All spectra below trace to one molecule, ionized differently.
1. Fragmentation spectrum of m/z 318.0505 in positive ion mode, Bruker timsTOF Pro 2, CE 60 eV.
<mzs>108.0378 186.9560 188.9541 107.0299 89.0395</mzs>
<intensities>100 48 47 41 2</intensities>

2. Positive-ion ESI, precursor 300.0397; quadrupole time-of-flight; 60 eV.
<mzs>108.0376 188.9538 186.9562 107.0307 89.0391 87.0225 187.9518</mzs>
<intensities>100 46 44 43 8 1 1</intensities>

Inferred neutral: 317.0432 from 318.0505 as [M+H]+; 317.0430 from 300.0397 as [M+H-H2O]+
What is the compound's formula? C13H17BrFNO2
Major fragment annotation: from the [M+H]+ precursor, 186.9560 C7H5BrF+, 108.0378 C7H5F+, 107.0299 C7H4F+
Chemical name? N-[(2-bromo-5-fluorophenyl)methyl]-3-hydroxy-4-methylpentanamide
In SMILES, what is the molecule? CC(C)C(O)CC(=O)NCc1cc(F)ccc1Br
